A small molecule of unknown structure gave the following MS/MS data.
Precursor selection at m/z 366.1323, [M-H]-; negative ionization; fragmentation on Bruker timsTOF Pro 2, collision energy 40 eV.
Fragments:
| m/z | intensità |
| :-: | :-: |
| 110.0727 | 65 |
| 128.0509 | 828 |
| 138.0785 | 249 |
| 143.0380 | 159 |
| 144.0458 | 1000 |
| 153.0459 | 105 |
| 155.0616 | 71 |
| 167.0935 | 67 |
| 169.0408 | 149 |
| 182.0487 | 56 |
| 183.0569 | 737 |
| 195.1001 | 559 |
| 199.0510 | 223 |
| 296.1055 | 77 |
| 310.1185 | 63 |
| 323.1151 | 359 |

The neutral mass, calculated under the [M-H]- assumption, is 366.1323 + 1.0073 = 367.1396 Da.
Searched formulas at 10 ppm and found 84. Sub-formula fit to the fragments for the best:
C17H17N7O3 +0.8 ppm, 100%
C17H25N3O2S2 +2.1 ppm, 100%
C14H18FN7O4 -2.3 ppm, 100%
Result: C17H17N7O3 (+0.8 ppm, RDBE 13). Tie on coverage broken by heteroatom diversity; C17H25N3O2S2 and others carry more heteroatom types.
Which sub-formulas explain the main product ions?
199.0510 C11H7N2O2-, loss of C6H9N5O
195.1001 C7H11N6O-, loss of C10H5NO2
183.0569 C11H7N2O-, loss of C6H9N5O2
169.0408 C10H5N2O-, loss of C7H11N5O2
144.0458 C9H6NO-, loss of C8H10N6O2
138.0785 C5H8N5-, loss of C12H8N2O3
128.0509 C9H6N-, loss of C8H10N6O3
For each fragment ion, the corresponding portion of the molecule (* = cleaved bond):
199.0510 *CNC(=O)c1cnc2ccccc2c1O
195.1001 *NCC(=O)N1CCC(c2nn[nH]n2)C1
183.0569 *CNC(=O)c1cnc2ccccc2c1*
169.0408 *NC(=O)c1cnc2ccccc2c1*
Output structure N1(C(=O)CNC(=O)c2cnc3ccccc3c2O)CCC(c2nn[nH]n2)C1, formula C17H17N7O3.
